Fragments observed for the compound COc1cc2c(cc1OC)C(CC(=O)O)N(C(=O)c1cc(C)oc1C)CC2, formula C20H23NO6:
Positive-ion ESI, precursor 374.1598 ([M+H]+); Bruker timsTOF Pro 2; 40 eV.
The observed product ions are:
123.0452:999 192.1033:86 216.1031:56 81.0344:27 185.0843:23
Ion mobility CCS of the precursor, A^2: 192.4
